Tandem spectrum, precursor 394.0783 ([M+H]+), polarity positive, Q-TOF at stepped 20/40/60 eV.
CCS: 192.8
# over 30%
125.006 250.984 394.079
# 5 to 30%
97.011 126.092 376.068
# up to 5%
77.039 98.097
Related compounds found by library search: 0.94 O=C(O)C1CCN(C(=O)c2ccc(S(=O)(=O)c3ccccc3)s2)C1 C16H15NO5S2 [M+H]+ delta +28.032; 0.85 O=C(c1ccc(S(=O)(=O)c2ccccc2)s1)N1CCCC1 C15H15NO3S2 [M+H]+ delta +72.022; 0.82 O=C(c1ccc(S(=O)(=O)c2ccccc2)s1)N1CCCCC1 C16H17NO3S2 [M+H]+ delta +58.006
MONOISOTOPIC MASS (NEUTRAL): 393.0705
Formulas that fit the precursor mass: C18H19NO5S2 (+1.4 ppm), C17H15NO10 (+3.6 ppm), C10H13ClF5N7O2 (-7.4 ppm); 179 CHNOPSFCl formulas within 10 ppm
Molecular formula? C18H19NO5S2
Assigned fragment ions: 376.068 C18H18NO4S2+; 250.984 C11H7O3S2+; 126.092 C7H12NO+; 125.006 C6H5OS+; 97.011 C5H5S+
Which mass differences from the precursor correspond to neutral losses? H2O (water) to 376.068
Which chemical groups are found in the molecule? carboxylic acid, amide, sulfone, benzene ring, piperidine, thiophene
Name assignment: rac-(2R,3R)-1-[5-(benzenesulfonyl)thiophene-2-carbonyl]-2-methylpiperidine-3-carboxylic acid
Give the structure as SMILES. CC1C(C(=O)O)CCCN1C(=O)c1ccc(S(=O)(=O)c2ccccc2)s1
